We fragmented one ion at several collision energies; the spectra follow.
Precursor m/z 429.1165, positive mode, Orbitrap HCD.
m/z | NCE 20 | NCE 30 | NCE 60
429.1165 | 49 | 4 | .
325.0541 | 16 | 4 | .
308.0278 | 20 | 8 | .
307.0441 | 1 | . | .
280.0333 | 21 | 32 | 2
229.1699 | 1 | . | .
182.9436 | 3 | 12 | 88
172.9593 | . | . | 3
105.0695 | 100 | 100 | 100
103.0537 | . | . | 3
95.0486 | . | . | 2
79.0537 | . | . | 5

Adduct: [M+H]+. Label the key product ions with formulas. 325.0541 C14H18BrN2O2+, 308.0278 C14H15BrNO2+, 280.0333 C13H15BrNO+, 182.9436 C7H4BrO+, 105.0695 C8H9+. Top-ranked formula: C22H25BrN2O2. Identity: 1-(3-bromobenzoyl)-3-methyl-N-[(4-methylphenyl)methyl]piperidine-3-carboxamide. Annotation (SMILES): Cc1ccc(CNC(=O)C2(C)CCCN(C(=O)c3cccc(Br)c3)C2)cc1.
